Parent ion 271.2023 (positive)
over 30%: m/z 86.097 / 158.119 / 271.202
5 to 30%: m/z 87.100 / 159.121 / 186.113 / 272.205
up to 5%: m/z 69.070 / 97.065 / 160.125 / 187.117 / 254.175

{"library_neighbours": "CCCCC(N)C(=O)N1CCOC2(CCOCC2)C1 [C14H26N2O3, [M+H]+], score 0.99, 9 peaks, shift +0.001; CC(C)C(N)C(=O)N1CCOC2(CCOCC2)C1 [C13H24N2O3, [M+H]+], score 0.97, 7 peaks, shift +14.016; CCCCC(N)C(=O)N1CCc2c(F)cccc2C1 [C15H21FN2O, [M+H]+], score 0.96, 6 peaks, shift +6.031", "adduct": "[M+H]+", "formula": "C14H26N2O3", "fragments": "186.113 C9H16NO3+, 158.119 C8H16NO2+, 86.097 C5H12N+, 69.070 C5H9+", "groups": "amide, primary amine, morpholine", "smiles": "CCC(C)C(N)C(=O)N1CCOC2(CCOCC2)C1", "instrument": "Bruker timsTOF Pro 2", "collision_energy": "20 eV", "ccs": "166.8"}
